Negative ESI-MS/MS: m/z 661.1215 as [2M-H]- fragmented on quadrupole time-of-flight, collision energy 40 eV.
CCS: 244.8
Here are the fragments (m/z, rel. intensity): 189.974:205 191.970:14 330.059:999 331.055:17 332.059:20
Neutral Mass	331.0645
Formula	C14H18ClNO4S
Smiles	O=C(O)C1CCC(CNS(=O)(=O)c2ccc(Cl)cc2)CC1
